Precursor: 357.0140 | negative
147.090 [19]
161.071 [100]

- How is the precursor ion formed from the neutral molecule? [M-H]-
- Candidate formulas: C14H15ClN2O3S2 (0.0 ppm), C11H7F5N2O6 (-3.2 ppm), C11H7FN4O9 (+4.4 ppm), C16H13ClF2O3S (-8.2 ppm); 169 CHNOPSFCl formulas within 10 ppm
- What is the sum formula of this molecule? C14H15ClN2O3S2
- Label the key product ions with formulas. 147.090 C6H13NO3-
- Contained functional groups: amide, alcohol, thiophene, thiazole, aryl chloride
- Proposed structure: N(C(=O)Cc1csc(-c2ccc(Cl)s2)n1)C1(CO)CCOC1
- Which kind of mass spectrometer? Bruker timsTOF Pro 2
- Collision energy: 40 eV
- Collision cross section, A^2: 194.6
